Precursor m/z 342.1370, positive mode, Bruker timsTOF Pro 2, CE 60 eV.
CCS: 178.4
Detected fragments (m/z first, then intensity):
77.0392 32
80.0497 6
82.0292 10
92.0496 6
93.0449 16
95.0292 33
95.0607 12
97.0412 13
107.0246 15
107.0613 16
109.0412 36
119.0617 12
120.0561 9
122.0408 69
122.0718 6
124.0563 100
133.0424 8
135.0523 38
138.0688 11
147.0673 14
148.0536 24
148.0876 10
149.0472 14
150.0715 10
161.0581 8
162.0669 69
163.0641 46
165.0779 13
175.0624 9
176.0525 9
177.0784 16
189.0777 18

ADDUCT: [M+H]+
NEUTRAL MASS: 341.1288
PRECURSOR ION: C17H17FN5O2+
FRAGMENTS: 124.0563 C7H7FN+, 122.0408 C7H5FN+, 95.0607 C5H7N2+, 95.0292 C6H4F+, 93.0449 C5H5N2+
FORMULA: C17H16FN5O2
RDBE: 12
GROUPS: lactam; aniline nitrogen; benzene ring; pyrimidine; aryl fluoride
NAME: 1-(2-fluorophenyl)-3-[methyl({3-methyl-[1,2]oxazolo[5,4-d]pyrimidin-4-yl})amino]pyrrolidin-2-one
SMILES: Cc1noc2ncnc(N(C)C3CCN(c4ccccc4F)C3=O)c12
